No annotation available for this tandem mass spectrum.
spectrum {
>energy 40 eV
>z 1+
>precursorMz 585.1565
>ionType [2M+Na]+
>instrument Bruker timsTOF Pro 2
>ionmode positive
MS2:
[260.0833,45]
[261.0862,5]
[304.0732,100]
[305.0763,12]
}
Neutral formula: C12H15N3O3S
SMILES: CCN(CC)C(=O)Cn1nc(-c2cccs2)oc1=O
